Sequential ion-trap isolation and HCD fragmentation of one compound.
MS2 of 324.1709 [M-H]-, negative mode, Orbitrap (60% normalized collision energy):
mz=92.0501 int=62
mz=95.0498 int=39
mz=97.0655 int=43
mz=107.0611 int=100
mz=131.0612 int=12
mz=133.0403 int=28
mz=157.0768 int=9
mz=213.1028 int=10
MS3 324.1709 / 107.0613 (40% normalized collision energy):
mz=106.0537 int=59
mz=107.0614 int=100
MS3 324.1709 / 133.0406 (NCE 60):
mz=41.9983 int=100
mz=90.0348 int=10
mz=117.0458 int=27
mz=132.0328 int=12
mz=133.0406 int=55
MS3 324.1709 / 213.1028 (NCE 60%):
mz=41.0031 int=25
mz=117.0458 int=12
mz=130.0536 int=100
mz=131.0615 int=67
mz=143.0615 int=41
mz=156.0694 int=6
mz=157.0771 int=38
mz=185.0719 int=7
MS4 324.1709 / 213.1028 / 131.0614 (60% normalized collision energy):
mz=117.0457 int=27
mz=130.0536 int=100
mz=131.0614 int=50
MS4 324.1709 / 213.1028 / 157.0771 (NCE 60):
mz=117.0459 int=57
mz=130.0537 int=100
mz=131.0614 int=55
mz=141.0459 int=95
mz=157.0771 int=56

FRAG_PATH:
C19H22N3O2-, minus C13H15NO2 gives C6H7N2-
C19H22N3O2-, minus C12H17NO gives C7H5N2O-
C19H22N3O2-, minus C6H9NO gives C13H13N2O-, minus C5H6O gives C8H7N2-
C19H22N3O2-, minus C6H9NO gives C13H13N2O-, minus C3H4O gives C10H9N2-
FORMULA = C19H23N3O2
CLASS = Anilides
SMILES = Nc1ccccc1NC(=O)CCCCCC(=O)Nc1ccccc1
